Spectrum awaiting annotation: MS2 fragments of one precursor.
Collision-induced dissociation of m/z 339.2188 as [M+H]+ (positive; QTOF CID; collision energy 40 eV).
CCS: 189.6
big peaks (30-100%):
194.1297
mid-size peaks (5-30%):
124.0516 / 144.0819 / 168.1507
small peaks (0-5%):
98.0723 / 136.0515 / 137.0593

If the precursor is [M+H]+, then M = 339.2188 - 1.0073 = 338.2115 Da.
Elemental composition C20H26N4O (+2.5 ppm, RDBE 10), picked from 24 formulas within 10 ppm.
Assign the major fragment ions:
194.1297 C10H16N3O+, loss of C10H11N
168.1507 C9H18N3+, loss of C11H9NO
144.0819 C10H10N+, loss of C10H17N3O
124.0516 C5H6N3O+, loss of C15H21N
Substructures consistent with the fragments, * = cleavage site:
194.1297 *C(=O)Nc1cc(CCC(C)C)nn1C
168.1507 *Nc1cc(CCC(C)C)nn1C
144.0819 *Cc1c[nH]c2cccc(C)c12
124.0516 *C(=O)Nc1cc(*)nn1C
This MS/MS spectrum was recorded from Cc1cccc2[nH]cc(CC(=O)Nc3cc(CCC(C)C)nn3C)c12, which has the formula C20H26N4O.
